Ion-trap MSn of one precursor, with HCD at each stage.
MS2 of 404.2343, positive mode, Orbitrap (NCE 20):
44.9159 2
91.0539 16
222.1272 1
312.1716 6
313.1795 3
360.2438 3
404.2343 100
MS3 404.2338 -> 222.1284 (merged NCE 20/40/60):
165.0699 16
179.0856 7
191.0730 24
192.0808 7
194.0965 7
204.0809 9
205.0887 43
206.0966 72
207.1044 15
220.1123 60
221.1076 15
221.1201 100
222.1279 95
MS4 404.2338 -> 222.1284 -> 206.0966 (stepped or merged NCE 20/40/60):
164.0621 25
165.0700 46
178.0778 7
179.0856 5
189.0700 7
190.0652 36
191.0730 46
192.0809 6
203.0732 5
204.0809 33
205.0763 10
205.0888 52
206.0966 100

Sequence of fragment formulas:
C25H30N3O2+ -(C9H14N2O2)-> C16H16N+ -(CH4)-> C15H12N+
adduct	[M+H]+
formula	C25H29N3O2
smiles	C12CC(CNC(=O)OCc3ccccc3)CN(C)C1Cc1cn(C)c3cccc2c13
name	metergoline
